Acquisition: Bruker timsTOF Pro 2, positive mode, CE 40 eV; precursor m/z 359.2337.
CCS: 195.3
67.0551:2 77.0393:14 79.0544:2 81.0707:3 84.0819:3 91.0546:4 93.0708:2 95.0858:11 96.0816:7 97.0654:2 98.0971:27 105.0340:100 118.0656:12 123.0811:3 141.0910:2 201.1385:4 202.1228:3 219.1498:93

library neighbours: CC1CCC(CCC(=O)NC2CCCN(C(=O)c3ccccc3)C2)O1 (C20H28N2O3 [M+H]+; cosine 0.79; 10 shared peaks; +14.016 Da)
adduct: [M+H]+
neutral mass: 358.2256
candidate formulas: C14H30N8OS (+0.3 ppm), C12H32FN6O3P (+1.9 ppm), C21H30N2O3 (+2.2 ppm); 29 CHNOPSFCl formulas within 10 ppm
formula: C21H30N2O3
smiles: c1ccccc1C(=O)NCC1CCCN(C(=O)CCC2CCOCC2)C1
